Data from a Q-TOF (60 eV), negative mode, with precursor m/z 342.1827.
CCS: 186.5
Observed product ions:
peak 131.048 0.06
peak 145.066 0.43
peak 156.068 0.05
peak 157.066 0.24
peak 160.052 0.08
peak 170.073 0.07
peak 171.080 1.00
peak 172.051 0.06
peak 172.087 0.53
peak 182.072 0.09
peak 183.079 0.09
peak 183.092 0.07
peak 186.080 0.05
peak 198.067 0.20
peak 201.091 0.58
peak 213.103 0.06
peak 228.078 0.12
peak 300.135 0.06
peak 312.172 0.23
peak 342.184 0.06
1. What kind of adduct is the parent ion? [M-H]-
2. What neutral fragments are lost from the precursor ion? CH2O (formaldehyde) to 312.172
3. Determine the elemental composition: C19H25N3O3
4. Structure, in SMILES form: O=C(CCC1CCCCO1)Nc1ccc2[nH]c(C3CCCO3)nc2c1
